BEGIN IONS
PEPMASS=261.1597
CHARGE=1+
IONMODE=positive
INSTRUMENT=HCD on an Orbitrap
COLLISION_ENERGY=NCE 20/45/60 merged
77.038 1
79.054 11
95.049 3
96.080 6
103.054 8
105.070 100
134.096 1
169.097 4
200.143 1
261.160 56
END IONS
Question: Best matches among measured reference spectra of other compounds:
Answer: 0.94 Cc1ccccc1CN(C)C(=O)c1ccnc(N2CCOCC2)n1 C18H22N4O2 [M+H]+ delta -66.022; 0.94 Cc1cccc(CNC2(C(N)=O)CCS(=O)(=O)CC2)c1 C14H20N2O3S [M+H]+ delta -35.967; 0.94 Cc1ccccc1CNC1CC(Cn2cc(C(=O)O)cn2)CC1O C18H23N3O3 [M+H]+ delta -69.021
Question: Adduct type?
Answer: [M+H]+
Question: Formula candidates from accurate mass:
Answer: C15H20N2O2 (-0.2 ppm), C8H20N8S (-2.8 ppm), C10H21ClN6 (+3.1 ppm); 5 CHNOPSFCl formulas within 5 ppm
Question: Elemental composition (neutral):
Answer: C15H20N2O2
Question: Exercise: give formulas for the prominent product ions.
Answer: 105.070 C8H9+; 103.054 C8H7+; 79.054 C6H7+
Question: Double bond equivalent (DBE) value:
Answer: 7
Question: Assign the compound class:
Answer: Azaspirodecane derivatives
Question: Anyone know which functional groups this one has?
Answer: tertiary amine; carbamate; benzene ring; piperidine
Question: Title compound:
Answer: fenspiride
Question: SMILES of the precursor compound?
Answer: O=C1NCC2(CCN(CCc3ccccc3)CC2)O1
